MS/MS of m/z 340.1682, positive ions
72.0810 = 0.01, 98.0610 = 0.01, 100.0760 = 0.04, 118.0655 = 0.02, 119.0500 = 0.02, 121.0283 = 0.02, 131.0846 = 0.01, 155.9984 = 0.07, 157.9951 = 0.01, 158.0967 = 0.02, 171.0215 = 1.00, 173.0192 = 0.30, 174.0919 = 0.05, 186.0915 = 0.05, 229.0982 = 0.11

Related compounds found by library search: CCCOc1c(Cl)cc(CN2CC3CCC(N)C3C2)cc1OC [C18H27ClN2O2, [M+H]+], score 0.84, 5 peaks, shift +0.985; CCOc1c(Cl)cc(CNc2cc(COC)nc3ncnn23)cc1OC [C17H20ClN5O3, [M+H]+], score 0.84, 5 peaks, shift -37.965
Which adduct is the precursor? [M+H]+
Candidate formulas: C16H25N3O3S (-2.2 ppm), C18H26ClNO3 (+2.4 ppm), C14H24F3N3OS (+5.0 ppm), C12H21N9OS (+5.7 ppm), C8H21F4N7O3 (-9.7 ppm); 44 CHNOPSFCl formulas within 10 ppm
Chemical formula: C18H26ClNO3
Major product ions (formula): 186.0915 C12H12NO+; 171.0215 C8H8ClO2+; 155.9984 C7H5ClO2+
Q: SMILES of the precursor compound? CCCOc1c(Cl)cc(CN2CC(C3CCOC3)C2)cc1OC
Instrument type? Bruker timsTOF Pro 2
Energy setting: 40 eV
CCS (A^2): 188.2
